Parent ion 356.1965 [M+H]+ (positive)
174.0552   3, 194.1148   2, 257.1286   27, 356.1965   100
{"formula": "C20H25N3O3", "fragments": "257.1286 C15H17N2O2+", "groups": "lactam, imide, tertiary amine, benzene ring, piperidine", "smiles": "O=C1c2ccccc2C(=O)N1CCN1CCCC(N2CCCCC2=O)C1", "instrument": "Orbitrap ID-X", "collision_energy": "20% (normalized)"}
